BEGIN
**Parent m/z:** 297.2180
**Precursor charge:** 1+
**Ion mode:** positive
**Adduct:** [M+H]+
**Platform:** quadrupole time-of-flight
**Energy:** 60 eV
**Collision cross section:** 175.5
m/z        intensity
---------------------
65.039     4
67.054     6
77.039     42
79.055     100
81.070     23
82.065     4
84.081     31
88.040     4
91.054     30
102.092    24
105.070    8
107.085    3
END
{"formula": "C16H28N2O3", "smiles": "CCOC1CC(NC(=O)N(CCO)C2CC2)C12CCCC2"}
